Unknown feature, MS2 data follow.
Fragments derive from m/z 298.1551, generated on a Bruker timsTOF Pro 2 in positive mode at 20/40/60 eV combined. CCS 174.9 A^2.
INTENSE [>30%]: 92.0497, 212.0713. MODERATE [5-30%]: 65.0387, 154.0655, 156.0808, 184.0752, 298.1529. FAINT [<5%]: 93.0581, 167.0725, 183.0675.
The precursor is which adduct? [M+H]+. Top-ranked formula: C17H19N3O2. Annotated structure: NC1CCN(C(=O)c2ccc(OCc3ccccn3)cc2)C1. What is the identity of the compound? 1-{4-[(pyridin-2-yl)methoxy]benzoyl}pyrrolidin-3-amine.
